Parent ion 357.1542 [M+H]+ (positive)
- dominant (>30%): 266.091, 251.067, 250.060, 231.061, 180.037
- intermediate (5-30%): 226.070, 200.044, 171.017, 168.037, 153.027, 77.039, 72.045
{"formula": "C16H19F3N4O2", "fragments": "266.091 C13H11F3N3+; 200.044 C8H5F3N3+; 171.017 C7H2F3N2+", "smiles": "CN(C)C(=O)CC1(O)CCCN(c2nc(C(F)(F)F)ccc2C#N)C1", "name": "2-{1-[3-cyano-6-(trifluoromethyl)pyridin-2-yl]-3-hydroxypiperidin-3-yl}-N,N-dimethylacetamide", "instrument": "Bruker timsTOF Pro 2", "collision_energy": "60 eV", "ccs": "174.8"}
